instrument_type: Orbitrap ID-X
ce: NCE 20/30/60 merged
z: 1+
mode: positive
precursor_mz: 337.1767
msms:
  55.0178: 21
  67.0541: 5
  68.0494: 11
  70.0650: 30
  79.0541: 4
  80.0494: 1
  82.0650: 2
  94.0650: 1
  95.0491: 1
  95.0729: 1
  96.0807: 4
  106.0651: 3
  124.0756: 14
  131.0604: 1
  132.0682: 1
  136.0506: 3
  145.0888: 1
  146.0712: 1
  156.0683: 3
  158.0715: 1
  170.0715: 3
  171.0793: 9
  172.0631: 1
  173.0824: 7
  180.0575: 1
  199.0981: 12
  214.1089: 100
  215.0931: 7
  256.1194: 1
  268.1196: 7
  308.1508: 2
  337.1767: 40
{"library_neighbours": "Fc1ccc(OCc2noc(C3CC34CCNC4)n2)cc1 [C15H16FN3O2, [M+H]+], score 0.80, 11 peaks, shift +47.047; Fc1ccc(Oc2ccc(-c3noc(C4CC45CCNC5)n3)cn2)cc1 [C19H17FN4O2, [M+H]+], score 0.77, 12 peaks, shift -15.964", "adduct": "[M+H]+", "neutral_mass": "336.1699", "formula": "C18H20N6O", "smiles": "Cc1cc(C)n(-c2ccc(-c3noc(C4CC45CCNC5)n3)cn2)n1"}
